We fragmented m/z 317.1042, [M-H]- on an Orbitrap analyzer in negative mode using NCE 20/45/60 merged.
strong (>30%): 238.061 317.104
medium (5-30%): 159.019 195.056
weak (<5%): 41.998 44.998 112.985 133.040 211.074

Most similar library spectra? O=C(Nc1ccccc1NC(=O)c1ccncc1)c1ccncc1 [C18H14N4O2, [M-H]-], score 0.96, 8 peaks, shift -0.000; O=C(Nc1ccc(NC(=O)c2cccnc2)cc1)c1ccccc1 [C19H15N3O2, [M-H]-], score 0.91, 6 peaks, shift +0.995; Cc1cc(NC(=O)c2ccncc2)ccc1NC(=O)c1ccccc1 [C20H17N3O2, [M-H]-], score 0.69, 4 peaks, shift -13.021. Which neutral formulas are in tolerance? C18H14N4O2 (-0.6 ppm), C9H16FN8O2P (-1.0 ppm), C11H20F2O8 (-3.6 ppm), C11H11FN10O (+4.2 ppm); 33 CHNOPSFCl formulas within 5 ppm. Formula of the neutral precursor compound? C18H14N4O2. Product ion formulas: 238.061 C13H8N3O2-, 195.056 C12H7N2O-, 159.019 C8H3N2O2-. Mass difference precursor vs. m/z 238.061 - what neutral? C5H5N. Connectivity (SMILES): O=C(Nc1ccccc1NC(=O)c1cccnc1)c1cccnc1.
